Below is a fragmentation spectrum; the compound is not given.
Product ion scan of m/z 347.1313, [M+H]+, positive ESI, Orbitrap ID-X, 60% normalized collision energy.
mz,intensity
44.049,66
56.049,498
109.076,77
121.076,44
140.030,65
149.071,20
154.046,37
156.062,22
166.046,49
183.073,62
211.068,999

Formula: C17H16F2N4O2
Groups: amide, urea, benzene ring, pyridine, aryl fluoride
Smiles: C(C(=O)Nc1cc(C)ccn1)N1CCN(c2ccc(F)c(F)c2)C1=O
